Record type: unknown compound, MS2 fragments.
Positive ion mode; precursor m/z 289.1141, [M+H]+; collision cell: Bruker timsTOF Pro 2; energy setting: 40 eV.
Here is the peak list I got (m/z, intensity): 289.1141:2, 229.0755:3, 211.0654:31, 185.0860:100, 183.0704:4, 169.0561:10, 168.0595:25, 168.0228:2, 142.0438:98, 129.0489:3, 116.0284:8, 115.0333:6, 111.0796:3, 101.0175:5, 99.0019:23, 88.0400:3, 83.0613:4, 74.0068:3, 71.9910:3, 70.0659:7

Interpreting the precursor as [M+H]+ gives M = 289.1141 - 1.0073, i.e. 288.1068 Da.
Against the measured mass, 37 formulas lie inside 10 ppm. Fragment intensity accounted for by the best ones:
C9H22FN2O3PS -1.6 ppm, 100%
C12H21N2O2PS +2.4 ppm, 99%
C11H20N4OS2 -3.6 ppm, 98%
C11H17FN4O2S +4.2 ppm, 100%
C14H16N4OS +8.1 ppm, 98%
Parsimony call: C11H17FN4O2S (+4.2 ppm, RDBE 5) beats C9H22FN2O3PS, which covers the fragments equally but needs more heteroatom kinds.
With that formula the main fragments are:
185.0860 C7H13N4S+, loss of C4H5FO2
183.0704 C7H11N4S+, loss of C4H7FO2
168.0595 C7H10N3S+, loss of C4H8FNO2
142.0438 C5H8N3S+, loss of C6H10FNO2
83.0613 C4H7N2+, loss of C7H11FN2O2S
70.0659 C4H8N+, loss of C7H10FN3O2S
Candidate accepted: Cc1nnc(N2CCN(C(=O)OCCCF)CC2)s1, C11H17FN4O2S.
